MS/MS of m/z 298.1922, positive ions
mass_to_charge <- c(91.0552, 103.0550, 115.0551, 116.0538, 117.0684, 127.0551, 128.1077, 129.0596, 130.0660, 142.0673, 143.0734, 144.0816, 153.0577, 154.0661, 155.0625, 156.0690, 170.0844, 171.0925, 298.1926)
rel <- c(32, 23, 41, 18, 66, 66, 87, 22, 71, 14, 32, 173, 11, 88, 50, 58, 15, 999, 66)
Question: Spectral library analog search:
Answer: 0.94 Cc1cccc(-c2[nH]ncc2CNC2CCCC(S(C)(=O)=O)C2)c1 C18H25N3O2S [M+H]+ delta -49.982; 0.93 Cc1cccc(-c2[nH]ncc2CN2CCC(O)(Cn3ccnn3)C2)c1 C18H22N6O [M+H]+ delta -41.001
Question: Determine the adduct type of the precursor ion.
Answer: [M+H]+
Question: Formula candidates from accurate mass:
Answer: C10H25ClFN7 (+1.8 ppm), C18H23N3O (+2.7 ppm), C10H27N5O3S (+4.9 ppm), C12H25F2N3O3 (-5.0 ppm), C13H29FNO3P (-6.7 ppm); 14 CHNOPSFCl formulas within 10 ppm
Question: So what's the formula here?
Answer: C18H23N3O
Question: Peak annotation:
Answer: 171.0925 C11H11N2+; 156.0690 C10H8N2+; 155.0625 C10H7N2+; 154.0661 C11H8N+; 128.1077 C7H14NO+
Question: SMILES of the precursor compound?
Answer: Cc1cccc(-c2[nH]ncc2CN2CC(C3CCOC3)C2)c1
Question: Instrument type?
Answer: Bruker timsTOF Pro 2
Question: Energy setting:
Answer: stepped 20/40/60 eV
Question: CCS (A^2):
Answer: 174.6
